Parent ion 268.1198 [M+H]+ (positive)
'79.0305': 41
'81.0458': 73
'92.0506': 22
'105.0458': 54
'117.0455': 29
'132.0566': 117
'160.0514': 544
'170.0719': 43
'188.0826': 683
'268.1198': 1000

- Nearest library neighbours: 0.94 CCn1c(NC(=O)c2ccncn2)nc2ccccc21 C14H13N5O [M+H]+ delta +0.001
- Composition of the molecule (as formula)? C14H13N5O
- Which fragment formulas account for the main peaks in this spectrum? 188.0826 C10H10N3O+, 170.0719 C10H8N3+, 160.0514 C8H6N3O+, 132.0566 C7H6N3+, 81.0458 C4H5N2+
- What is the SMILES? CCn1c(NC(=O)c2cnccn2)nc2ccccc21
- Library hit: N-(1-ethyl-1H-1,3-benzodiazol-2-yl)pyrazine-2-carboxamide
- Which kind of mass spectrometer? Bruker timsTOF Pro 2
- Which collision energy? 20/40/60 eV combined
- CCS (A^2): 158.0
